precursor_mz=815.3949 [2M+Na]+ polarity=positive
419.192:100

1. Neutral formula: C21H27F3N2O2
2. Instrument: Bruker timsTOF Pro 2
3. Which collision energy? 40 eV
4. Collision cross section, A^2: 267.9
